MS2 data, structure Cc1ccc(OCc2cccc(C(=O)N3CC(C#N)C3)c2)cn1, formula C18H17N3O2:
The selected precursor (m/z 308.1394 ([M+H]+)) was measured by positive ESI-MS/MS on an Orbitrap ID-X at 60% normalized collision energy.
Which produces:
146.0597 3 C9H8NO+
119.0488 100 C8H7O+
118.0647 12 C8H8N+
118.0410 76
109.0645 3 C7H9O+
109.0518 4 C6H7NO+
91.0538 100 C7H7+
90.0460 57 C7H6+
89.0382 4 C7H5+
81.0569 5 C5H7N+
66.0461 6
65.0383 8
